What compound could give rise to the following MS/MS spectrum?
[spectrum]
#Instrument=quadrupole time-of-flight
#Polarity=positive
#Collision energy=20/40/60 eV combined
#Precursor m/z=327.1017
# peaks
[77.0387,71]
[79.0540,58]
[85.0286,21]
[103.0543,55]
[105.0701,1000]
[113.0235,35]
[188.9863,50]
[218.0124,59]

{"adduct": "[M+NH4]+", "formula": "C14H15NO5S", "smiles": "COC(=O)c1ccc(S(=O)(=O)NCc2ccccc2C)o1"}
